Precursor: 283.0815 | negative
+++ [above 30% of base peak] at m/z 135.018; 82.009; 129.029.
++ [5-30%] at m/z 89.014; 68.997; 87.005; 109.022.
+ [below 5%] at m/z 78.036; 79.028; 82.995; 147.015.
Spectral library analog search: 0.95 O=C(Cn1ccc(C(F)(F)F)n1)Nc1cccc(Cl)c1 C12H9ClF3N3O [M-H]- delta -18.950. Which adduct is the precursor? [M-H]-. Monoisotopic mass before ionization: 284.0885. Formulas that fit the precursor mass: C12H11F3N4O (+1.0 ppm), C9H12F4N4O2 (-3.0 ppm), C12H14F2N4S (-6.9 ppm); 33 CHNOPSFCl formulas within 10 ppm. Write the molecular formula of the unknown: C12H11F3N4O. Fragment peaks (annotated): 135.018 C4H2F3N2-; 89.014 C5HN2-; 79.028 C4H3N2-; 68.997 CF3-. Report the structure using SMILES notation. FC(F)(F)c1ccn(CC(=O)NCc2cccnc2)n1. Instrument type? Bruker timsTOF Pro 2. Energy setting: 60 eV. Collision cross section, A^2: 161.6.
